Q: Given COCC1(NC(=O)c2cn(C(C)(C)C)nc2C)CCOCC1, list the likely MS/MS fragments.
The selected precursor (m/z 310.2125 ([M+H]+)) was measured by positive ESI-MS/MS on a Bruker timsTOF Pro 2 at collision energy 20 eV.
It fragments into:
LARGE (>30%): [254.151]
MEDIUM (5-30%): [97.065,109.040,126.066,165.103,310.213]
SMALL (<5%): [129.092,146.118,222.124]
